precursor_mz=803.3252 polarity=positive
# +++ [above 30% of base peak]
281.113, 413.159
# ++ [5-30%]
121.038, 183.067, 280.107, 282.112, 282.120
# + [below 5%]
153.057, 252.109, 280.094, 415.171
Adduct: [2M+Na]+
Formula: C22H22N4O3
Rdbe: 14
Smiles: N#Cc1cccc(OCCCN2CCNC(=O)C2Cc2nc3ccccc3o2)c1
Instrument: Bruker timsTOF Pro 2
Collision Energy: 60 eV
Ccs: 268.1
